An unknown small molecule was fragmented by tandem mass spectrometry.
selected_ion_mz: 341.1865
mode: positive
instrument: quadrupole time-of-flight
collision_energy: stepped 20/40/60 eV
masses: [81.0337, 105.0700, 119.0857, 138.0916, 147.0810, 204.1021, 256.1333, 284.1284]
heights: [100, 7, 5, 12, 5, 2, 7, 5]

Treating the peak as [M+H]+ leaves a neutral of 341.1865 - 1.0073 = 340.1792 Da.
Entry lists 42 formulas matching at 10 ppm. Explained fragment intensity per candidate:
C13H24N8OS -0.5 ppm, 98%
C20H24N2O3 +1.6 ppm, 100%
C15H25ClN6O +4.1 ppm, 100%
C14H25N6O2P +4.6 ppm, 100%
C13H21FN8O2 +6.1 ppm, 96%
Rather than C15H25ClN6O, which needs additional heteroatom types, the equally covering C20H24N2O3 is selected (+1.6 ppm, RDBE 10).
Main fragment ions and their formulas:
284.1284 C17H18NO3+, loss of C3H7N
256.1333 C16H18NO2+, loss of C4H7NO
147.0810 C10H11O+, loss of C10H14N2O2
138.0916 C8H12NO+, loss of C12H13NO2
119.0857 C9H11+, loss of C11H14N2O3
105.0700 C8H9+, loss of C12H16N2O3
81.0337 C5H5O+, loss of C15H20N2O2
Our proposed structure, Cc1ccc(CCC(=O)NCC(=O)N(Cc2ccco2)C2CC2)cc1, matches the formula C20H24N2O3.
